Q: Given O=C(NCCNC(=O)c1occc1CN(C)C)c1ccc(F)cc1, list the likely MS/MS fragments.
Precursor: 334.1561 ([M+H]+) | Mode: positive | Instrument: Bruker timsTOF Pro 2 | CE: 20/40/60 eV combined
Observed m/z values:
mass = np.array([95.030,109.029,123.025,124.040,149.072,152.071,166.067,289.099,334.157])
h = np.array([14.2,6.9,51.9,8.9,5.8,5.6,53.5,5.7,100.0])
annotation = ["C6H4F+","","C7H4FO+","","","","C9H9FNO+","C15H14FN2O3+","C17H21FN3O3+"]
CCS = 176.0
